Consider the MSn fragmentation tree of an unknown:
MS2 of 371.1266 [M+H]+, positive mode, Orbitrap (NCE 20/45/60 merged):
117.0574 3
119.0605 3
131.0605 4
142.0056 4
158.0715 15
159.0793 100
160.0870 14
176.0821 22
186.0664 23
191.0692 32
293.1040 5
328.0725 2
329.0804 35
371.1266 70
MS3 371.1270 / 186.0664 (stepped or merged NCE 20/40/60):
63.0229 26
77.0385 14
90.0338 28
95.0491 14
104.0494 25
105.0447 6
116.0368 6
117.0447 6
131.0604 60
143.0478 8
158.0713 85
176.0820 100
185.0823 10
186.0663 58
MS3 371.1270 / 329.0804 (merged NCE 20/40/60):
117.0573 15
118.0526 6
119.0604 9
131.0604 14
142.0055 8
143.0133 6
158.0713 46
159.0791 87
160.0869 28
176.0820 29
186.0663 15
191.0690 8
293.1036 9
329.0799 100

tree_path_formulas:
C19H20ClN4O2+, minus C9H12ClNO gives C10H8N3O+
C19H20ClN4O2+, minus C3H6 gives C16H14ClN4O2+
Q: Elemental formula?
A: C19H19ClN4O2
Q: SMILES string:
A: n1cc(C(=O)Nc2ccc(OCCC)c(Cl)c2)cc(-c2cnn(C)c2)c1
